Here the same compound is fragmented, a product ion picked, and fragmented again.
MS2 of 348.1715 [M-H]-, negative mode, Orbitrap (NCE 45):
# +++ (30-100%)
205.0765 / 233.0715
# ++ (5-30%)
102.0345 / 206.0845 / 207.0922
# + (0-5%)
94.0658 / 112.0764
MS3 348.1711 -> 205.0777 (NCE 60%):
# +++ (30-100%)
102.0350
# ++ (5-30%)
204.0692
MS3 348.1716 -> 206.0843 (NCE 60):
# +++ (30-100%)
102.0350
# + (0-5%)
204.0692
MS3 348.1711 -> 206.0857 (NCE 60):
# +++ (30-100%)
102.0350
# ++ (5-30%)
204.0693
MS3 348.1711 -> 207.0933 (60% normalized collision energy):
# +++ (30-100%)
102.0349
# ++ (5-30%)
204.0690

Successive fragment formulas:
C21H22N3O2- -(C7H13NO2)-> C14H9N2-
C21H22N3O2- -(C7H12NO2)-> C14H10N2-
C21H22N3O2- -(C7H12NO2)-> C14H10N2-
C21H22N3O2- -(C7H11NO2)-> C14H11N2-
Formula	C21H23N3O2
Smiles	CC1CCC(O)CN1C(=O)Nc1c(-c2ccccc2)[nH]c2ccccc12
